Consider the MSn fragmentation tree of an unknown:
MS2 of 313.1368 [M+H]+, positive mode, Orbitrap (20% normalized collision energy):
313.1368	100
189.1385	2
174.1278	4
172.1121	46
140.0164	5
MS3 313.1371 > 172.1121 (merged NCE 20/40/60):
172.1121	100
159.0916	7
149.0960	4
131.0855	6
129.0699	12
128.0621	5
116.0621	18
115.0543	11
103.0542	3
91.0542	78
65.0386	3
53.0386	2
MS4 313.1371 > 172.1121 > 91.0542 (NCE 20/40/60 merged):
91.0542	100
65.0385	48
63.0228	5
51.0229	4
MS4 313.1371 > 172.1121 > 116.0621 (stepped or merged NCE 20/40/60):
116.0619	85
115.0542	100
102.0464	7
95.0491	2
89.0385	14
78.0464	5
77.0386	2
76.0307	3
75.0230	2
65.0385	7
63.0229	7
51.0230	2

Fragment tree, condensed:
C18H21N2OS+ -(C6H7NOS)-> C12H14N+ -(C5H7N)-> C7H7+
C18H21N2OS+ -(C6H7NOS)-> C12H14N+ -(C3H6N)-> C9H8+
Q: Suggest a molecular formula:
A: C18H20N2OS
Q: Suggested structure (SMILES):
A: CC(=NNC(=O)Cc1cccs1)c1ccc2c(c1)CCCC2
